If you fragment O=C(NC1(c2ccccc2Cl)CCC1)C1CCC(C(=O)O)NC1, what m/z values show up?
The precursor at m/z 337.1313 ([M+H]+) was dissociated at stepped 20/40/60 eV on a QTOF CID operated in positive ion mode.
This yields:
**s [> 30 %]** 125.0157 [C7H6Cl+]	128.0684	129.0704 [C10H9+]	130.0781 [C10H10+]	165.0471 [C10H10Cl+]	173.0925 [C7H13N2O3+]	337.1319 [C17H22ClN2O3+]
**m [5–30 %]** 82.0660 [C5H8N+]	98.0605 [C5H8NO+]	115.0545 [C9H7+]	137.0157 [C8H6Cl+]	156.0662 [C7H10NO3+]
Collision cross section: 176.6
